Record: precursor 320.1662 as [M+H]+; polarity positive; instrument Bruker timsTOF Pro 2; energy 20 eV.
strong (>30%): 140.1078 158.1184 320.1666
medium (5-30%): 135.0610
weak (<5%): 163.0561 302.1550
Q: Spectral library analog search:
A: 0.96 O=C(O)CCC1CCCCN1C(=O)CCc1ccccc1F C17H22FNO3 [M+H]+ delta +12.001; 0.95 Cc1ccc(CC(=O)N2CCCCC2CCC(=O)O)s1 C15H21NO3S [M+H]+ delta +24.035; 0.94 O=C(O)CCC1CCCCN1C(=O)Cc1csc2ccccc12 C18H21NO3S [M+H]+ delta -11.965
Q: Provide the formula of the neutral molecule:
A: C18H22FNO3
Q: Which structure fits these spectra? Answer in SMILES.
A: O=C(O)CCC1CCCCN1C(=O)CC=Cc1ccc(F)cc1
Q: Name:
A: 3-{1-[4-(4-fluorophenyl)but-3-enoyl]piperidin-2-yl}propanoic acid
